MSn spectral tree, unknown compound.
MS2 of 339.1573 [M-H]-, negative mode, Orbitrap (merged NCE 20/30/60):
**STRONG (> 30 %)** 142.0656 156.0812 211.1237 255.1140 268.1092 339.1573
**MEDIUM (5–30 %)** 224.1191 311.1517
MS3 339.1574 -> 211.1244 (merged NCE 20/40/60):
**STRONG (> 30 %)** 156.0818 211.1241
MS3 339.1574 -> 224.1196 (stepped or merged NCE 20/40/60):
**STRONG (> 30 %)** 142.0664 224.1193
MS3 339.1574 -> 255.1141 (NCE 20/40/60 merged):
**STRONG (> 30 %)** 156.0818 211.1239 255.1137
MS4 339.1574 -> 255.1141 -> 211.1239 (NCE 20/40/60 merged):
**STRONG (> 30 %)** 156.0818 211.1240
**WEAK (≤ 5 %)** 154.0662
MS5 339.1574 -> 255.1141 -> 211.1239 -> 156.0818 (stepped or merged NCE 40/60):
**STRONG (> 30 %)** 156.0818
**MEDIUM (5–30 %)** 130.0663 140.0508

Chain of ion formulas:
C17H19N6O2- -(C3H4N4O2)-> C14H15N2-
C17H19N6O2- -(C2H4N4)-> C15H15N2O2- -(CO2)-> C14H15N2- -(C3H5N)-> C11H10N-
Q: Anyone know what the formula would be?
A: C17H20N6O2
Q: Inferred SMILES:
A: Cn1nnc(CN2CCC(c3c[nH]c4ccc(C(=O)O)cc34)CC2)n1
